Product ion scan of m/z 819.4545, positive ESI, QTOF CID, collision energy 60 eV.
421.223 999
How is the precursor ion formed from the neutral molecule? [2M+Na]+
Determine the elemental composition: C22H30N4O3
